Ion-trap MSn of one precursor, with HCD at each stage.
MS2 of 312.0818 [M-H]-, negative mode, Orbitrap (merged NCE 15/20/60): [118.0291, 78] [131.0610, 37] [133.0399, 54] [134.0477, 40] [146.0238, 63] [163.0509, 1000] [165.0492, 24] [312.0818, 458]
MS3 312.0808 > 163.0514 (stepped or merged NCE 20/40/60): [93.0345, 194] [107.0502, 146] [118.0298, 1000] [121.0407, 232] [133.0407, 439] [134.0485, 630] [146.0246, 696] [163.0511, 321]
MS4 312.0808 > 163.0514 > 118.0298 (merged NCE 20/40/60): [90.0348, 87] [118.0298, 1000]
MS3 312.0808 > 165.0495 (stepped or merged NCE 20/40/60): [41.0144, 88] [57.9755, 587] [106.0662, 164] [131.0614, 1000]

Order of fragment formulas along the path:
C16H14N3O2S- -(C8H7NS)-> C8H7N2O2- -(CH3NO)-> C7H4NO-
C16H14N3O2S- -(C8H5NO2)-> C8H9N2S-
Q: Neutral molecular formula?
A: C16H15N3O2S
Q: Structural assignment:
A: Cc1cccc(NC(=S)NN=Cc2ccc3c(c2)OCO3)c1
